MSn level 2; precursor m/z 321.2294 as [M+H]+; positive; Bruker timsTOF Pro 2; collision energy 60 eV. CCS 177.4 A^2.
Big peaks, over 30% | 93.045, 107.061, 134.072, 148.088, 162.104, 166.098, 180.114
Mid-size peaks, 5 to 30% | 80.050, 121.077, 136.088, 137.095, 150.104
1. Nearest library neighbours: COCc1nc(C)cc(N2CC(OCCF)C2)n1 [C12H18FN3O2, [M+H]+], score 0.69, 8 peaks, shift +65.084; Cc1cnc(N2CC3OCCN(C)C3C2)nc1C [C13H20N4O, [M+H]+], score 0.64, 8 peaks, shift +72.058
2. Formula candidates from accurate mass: C10H28N10S (+0.7 ppm), C17H28N4O2 (+2.8 ppm), C17H36OS2 (+4.3 ppm); 12 CHNOPSFCl formulas within 10 ppm
3. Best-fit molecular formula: C17H28N4O2
4. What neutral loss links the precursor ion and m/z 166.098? C9H17NO
5. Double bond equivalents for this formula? 6
6. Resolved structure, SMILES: COCc1nc(C)cc(N2CCCN(C(=O)C(C)(C)C)CC2)n1
7. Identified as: 1-{4-[2-(methoxymethyl)-6-methylpyrimidin-4-yl]-1,4-diazepan-1-yl}-2,2-dimethylpropan-1-one
